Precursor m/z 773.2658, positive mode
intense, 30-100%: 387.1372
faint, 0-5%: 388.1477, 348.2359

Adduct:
[2M+H]+
Which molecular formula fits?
C20H22N2O4S
Main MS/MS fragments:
387.1372 C20H23N2O4S+
Instrument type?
Bruker timsTOF Pro 2
Energy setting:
20 eV
CCS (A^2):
276.9
